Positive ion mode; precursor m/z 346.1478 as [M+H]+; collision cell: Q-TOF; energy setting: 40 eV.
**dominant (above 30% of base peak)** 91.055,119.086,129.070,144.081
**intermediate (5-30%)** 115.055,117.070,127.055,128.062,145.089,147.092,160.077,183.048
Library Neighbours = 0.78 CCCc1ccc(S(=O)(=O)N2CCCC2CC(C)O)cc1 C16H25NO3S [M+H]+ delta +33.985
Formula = C19H23NO3S
Smiles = CC(C)c1ccc(S(=O)(=O)N2CC(O)CC2c2ccccc2)cc1
Name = 5-phenyl-1-[4-(propan-2-yl)benzenesulfonyl]pyrrolidin-3-ol
